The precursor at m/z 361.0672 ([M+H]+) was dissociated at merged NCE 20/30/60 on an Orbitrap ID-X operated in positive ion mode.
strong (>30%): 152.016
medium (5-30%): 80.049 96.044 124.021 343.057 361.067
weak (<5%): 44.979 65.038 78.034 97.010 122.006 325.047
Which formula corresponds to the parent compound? C17H16N2O3S2. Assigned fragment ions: 343.057 C17H15N2O2S2+; 152.016 C7H6NOS+; 124.021 C6H6NS+; 97.010 C5H5S+; 96.044 C5H6NO+; 80.049 C5H6N+. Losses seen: H2O (water) to 343.057. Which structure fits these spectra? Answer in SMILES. CSc1ncccc1C(=O)NCC(O)(c1ccoc1)c1cccs1.
